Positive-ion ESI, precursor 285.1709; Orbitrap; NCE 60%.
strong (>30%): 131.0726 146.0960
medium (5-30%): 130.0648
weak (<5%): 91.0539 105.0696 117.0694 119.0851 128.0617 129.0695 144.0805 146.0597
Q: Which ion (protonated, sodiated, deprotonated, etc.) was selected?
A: [M+H]+
Q: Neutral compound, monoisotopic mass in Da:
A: 284.1637
Q: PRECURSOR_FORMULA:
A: C16H21N4O+
Q: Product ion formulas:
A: 146.0960 C10H12N+; 131.0726 C9H9N+; 130.0648 C9H8N+
Q: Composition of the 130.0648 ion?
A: C9H8N+
Q: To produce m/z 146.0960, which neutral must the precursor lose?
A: C6H9N3O
Q: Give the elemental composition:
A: C16H20N4O
Q: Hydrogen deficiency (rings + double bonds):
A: 9
Q: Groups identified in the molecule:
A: aniline nitrogen; benzene ring
Q: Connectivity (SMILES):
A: Cc1ccc2c(c1)N(Cc1nnc3n1CCOCC3)CC2
